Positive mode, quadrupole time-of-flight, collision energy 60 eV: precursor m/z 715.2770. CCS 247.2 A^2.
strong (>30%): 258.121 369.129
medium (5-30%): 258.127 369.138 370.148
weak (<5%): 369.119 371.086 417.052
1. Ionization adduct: [2M+Na]+
2. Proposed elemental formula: C17H19FN4O3
